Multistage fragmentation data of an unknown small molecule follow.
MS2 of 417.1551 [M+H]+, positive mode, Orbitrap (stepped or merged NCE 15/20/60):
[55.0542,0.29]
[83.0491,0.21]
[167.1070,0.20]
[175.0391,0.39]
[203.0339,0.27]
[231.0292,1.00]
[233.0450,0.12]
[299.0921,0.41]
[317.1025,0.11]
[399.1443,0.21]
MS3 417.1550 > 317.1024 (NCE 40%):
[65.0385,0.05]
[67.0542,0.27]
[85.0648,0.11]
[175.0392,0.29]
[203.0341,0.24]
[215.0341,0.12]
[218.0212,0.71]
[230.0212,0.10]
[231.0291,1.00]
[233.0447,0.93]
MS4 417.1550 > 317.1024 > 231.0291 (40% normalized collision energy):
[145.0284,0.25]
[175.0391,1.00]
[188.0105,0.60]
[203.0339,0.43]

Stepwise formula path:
C22H25O8+ -(C5H8O2)-> C17H17O6+ -(C5H10O)-> C12H7O5+
Question: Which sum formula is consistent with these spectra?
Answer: C22H24O8
Question: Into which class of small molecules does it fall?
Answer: Furanocoumarins
Question: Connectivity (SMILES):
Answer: CC=C(C)C(=O)OC(COc1c2occc2c(OC)c2ccc(=O)oc12)C(C)(C)O
